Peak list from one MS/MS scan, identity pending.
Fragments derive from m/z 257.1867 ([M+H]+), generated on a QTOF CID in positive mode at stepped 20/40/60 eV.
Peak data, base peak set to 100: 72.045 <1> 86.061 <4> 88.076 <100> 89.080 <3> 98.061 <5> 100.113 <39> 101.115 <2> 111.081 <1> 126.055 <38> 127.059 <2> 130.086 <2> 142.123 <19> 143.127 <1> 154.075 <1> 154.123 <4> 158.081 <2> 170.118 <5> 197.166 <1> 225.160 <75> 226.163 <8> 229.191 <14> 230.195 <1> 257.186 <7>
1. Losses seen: CO (carbon monoxide) to 229.191, CH4O (methanol) to 225.160
2. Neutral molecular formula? C13H24N2O3
3. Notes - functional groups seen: lactam, methoxy
4. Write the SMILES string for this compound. COCCN1CCC(=O)NC(CC(C)(C)C)C1=O
